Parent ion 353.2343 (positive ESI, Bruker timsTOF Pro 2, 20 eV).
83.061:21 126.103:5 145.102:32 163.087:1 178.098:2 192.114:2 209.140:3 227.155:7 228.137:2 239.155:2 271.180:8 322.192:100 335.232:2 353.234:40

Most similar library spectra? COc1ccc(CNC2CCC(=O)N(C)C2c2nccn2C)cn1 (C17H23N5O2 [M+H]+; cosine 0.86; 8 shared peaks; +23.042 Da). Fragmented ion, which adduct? [M+H]+. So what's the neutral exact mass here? 352.2263. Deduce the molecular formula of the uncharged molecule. C21H28N4O. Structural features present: lactam; secondary amine; benzene ring; imidazole. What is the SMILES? CN1C(=O)CCC(NCc2ccc3c(c2)CCCC3)C1c1nccn1C.
